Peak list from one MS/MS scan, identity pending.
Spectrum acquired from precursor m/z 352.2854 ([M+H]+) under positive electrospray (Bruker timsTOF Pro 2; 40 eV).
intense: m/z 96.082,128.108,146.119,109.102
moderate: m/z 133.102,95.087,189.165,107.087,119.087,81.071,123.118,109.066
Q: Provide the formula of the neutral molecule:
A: C21H37NO3
Q: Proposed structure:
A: CCC(C)(C)C1CCC2(CC1)CC2C(=O)N1CCC(O)(COC)CC1
Q: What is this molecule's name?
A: 4-(methoxymethyl)-1-[6-(2-methylbutan-2-yl)spiro[2.5]octane-1-carbonyl]piperidin-4-ol
